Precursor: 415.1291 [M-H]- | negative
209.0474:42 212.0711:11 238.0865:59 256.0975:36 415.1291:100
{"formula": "C24H20N2O5", "rdbe": "16", "groups": "amide, lactam, benzene ring", "smiles": "c1cc(C(=O)NCc2ccc3c(c2)OCO3)cc2c1Oc1ccccc1C(=O)N2CC", "name": "N-(1,3-BENZODIOXOL-5-YLMETHYL)-10-ETHYL-11-OXO-10,11-DIHYDRODIBENZO[B,F][1,4]OXAZEPINE-8-CARBOXAMIDE", "instrument": "Orbitrap ID-X", "collision_energy": "stepped or merged NCE 20/45/60"}
